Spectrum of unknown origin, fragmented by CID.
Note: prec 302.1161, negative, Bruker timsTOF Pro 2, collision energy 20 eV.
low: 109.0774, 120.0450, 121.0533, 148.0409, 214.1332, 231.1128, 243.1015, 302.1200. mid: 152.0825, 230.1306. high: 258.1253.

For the [M-H]- case the neutral comes to 302.1161 + 1.0073 = 303.1234 Da.
Within 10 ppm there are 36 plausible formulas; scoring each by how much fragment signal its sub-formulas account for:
C7H19ClFN7O3 +3.9 ppm, 89%
C15H17N3O4 +4.9 ppm, 90%
C12H21ClF3NO2 +6.9 ppm, 86%
Top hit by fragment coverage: C15H17N3O4 [+4.9 ppm, RDBE 9]
Fragment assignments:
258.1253 C14H16N3O2-, loss of carbon dioxide (CO2)
230.1306 C13H16N3O-, loss of C2O3
152.0825 C7H10N3O-, loss of C8H6O3
Structural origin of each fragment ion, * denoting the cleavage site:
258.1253 *C1c2ccoc2CCN1C(=O)c1cn(C)nc1CC
152.0825 *N(*)C(=O)c1cn(C)nc1CC
Pretty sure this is CCc1nn(C)cc1C(=O)N1CCc2occc2C1C(=O)O - formula checks out as C15H17N3O4.
